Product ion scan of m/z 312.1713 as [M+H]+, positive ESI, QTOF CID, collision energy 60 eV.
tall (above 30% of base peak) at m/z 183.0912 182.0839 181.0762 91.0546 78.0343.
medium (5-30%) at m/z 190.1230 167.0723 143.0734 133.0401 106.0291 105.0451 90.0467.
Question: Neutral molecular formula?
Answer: C18H21N3O2
Question: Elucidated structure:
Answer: O=C(Nc1cccnc1)C(c1ccccc1)N1CCC(O)CC1
